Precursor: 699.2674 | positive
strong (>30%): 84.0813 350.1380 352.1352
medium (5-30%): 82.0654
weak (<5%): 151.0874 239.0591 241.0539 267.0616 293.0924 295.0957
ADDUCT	[2M+H]+
NEUTRAL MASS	349.1306
FORMULA	C16H20ClN5O2
SMILES	Clc1cccc(NC(=O)c2cn(C3CCNCC3)nn2)c1OCC
NAME	N-(3-chloro-2-ethoxyphenyl)-1-(piperidin-4-yl)-1H-1,2,3-triazole-4-carboxamide
INSTRUMENT	Bruker timsTOF Pro 2
COLLISION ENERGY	stepped 20/40/60 eV
CCS	268.5
